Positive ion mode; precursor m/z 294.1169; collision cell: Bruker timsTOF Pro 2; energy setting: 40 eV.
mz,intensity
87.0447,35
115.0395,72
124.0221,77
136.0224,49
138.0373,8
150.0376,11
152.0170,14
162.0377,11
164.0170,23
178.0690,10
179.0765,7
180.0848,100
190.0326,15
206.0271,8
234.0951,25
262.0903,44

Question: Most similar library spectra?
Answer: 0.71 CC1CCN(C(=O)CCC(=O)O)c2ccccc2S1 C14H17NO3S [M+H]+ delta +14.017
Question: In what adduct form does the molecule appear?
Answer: [M+H]+
Question: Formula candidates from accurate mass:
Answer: C12H20FNO4S (-0.3 ppm), C9H18F3NO6 (+3.4 ppm), C12H18ClF2N3O (-3.5 ppm), C15H19NO3S (+3.6 ppm), C16H12FN5 (+6.7 ppm); 25 CHNOPSFCl formulas within 10 ppm
Question: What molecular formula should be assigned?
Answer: C15H19NO3S
Question: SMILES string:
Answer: c12ccccc1SCC(C)CN2C(=O)CCC(=O)OC
Question: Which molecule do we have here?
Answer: methyl 4-(3-methyl-2,3,4,5-tetrahydro-1,5-benzothiazepin-5-yl)-4-oxobutanoate
